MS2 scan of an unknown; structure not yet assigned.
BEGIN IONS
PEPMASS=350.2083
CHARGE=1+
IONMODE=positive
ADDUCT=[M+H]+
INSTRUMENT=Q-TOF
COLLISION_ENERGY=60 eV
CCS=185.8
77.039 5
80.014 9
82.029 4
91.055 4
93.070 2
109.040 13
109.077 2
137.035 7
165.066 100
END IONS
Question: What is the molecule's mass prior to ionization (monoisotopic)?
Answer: 349.2002
Question: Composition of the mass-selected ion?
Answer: C18H28N3O4+
Question: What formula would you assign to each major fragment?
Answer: 165.066 C8H9N2O2+, 137.035 C6H5N2O2+, 109.040 C5H5N2O+, 91.055 C7H7+, 80.014 C4H2NO+, 77.039 C6H5+
Question: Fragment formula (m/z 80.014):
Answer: C4H2NO+
Question: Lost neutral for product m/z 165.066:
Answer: C10H19NO2
Question: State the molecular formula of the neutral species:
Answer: C18H27N3O4
Question: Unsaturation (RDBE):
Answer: 7
Question: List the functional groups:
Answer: amide; pyrazole
Question: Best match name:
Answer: N-[(1R,3R)-3-ethoxy-7-oxaspiro[3.5]nonan-1-yl]-3-methyl-5H,6H,7H-pyrazolo[3,2-b][1,3]oxazine-2-carboxamide
Question: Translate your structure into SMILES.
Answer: CCOC1CC(NC(=O)c2nn3c(c2C)OCCC3)C12CCOCC2
